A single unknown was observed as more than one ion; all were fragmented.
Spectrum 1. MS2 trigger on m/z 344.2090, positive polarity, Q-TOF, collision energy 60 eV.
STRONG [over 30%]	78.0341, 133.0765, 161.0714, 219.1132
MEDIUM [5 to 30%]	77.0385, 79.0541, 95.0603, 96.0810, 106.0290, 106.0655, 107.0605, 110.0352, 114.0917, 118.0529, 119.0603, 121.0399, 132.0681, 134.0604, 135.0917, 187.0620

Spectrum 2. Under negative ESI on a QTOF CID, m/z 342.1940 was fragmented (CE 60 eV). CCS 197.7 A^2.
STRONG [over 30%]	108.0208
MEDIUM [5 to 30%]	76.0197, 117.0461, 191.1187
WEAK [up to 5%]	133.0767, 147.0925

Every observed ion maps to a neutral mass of 343.2017 from 344.2090 as [M+H]+, 343.2013 from 342.1940 as [M-H]-.
Q: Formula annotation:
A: C18H25N5O2
Q: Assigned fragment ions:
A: from the [M-H]- precursor, 191.1187 C11H15N2O-, 147.0925 C9H11N2-, 117.0461 C7H5N2-, 108.0208 C4H2N3O-, 76.0197 C5H2N-
Q: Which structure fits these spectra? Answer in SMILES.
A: CC1CN(c2ccc(C(=O)Nc3ccnn3C(C)C)cn2)CC(C)O1
